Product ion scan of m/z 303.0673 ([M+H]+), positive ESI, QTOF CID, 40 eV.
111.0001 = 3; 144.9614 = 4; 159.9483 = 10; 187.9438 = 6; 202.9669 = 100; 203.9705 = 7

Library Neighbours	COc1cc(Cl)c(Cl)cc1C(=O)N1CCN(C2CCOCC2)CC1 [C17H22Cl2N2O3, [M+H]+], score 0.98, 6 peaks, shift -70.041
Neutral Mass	302.0589
Candidate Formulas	C10H17Cl2FN2O3 (0.0 ppm), C7H13F3N6S2 (+1.7 ppm), C14H16F2OS2 (-3.4 ppm), C13H16Cl2N2O2 (+3.8 ppm), C19H10O4 (+7.0 ppm); 63 CHNOPSFCl formulas within 10 ppm
Formula	C13H16Cl2N2O2
Fragments	202.9669 C8H5Cl2O2+; 187.9438 C7H2Cl2O2+; 159.9483 C6H2Cl2O+; 144.9614 C6H3Cl2+
Smiles	COc1cc(Cl)c(Cl)cc1C(=O)N1CCCC(N)C1
Name	1-(4,5-dichloro-2-methoxybenzoyl)piperidin-3-amine
